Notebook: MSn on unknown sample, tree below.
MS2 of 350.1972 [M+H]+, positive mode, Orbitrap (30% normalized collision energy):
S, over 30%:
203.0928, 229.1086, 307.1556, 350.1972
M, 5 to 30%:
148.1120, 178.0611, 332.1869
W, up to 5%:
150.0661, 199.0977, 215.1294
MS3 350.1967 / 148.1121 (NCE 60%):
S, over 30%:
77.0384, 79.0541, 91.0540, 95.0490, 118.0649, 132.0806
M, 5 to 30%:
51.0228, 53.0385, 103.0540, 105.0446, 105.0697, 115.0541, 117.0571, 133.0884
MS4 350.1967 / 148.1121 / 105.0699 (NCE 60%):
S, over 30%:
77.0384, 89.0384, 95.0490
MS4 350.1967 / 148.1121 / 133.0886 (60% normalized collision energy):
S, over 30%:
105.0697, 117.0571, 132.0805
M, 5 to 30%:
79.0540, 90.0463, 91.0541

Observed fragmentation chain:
C20H24N5O+, minus C10H10N4O gives C10H14N+, minus C2H5N gives C8H9+
C20H24N5O+, minus C10H10N4O gives C10H14N+, minus CH3 gives C9H11N+
Formula	C20H23N5O
Name	1-(2,5-DIMETHYLPHENYL)-4-{7-METHYLPYRAZOLO[1,5-A]PYRIMIDINE-5-CARBONYL}PIPERAZINE
Smiles	Cc1ccc(C)c(N2CCN(C(=O)c3cc(C)n4nccc4n3)CC2)c1
